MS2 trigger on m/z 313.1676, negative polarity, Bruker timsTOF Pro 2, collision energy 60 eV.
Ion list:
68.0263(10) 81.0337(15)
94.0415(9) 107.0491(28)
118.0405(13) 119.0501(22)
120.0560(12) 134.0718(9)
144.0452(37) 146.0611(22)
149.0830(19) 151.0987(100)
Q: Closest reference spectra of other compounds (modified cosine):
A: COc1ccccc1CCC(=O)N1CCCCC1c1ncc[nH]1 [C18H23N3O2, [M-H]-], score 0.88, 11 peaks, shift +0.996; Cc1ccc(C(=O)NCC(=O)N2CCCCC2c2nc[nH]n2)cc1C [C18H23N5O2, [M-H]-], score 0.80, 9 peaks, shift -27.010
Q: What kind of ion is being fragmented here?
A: [M-H]-
Q: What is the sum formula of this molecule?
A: C17H22N4O2
Q: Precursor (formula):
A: C17H21N4O2-
Q: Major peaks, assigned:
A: 151.0987 C7H11N4-; 144.0452 C9H6NO-; 107.0491 C7H7O-
Q: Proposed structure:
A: COc1ccccc1CCC(=O)N1CCCCC1c1nc[nH]n1
Q: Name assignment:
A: 3-(2-methoxyphenyl)-1-[2-(1H-1,2,4-triazol-3-yl)piperidin-1-yl]propan-1-one
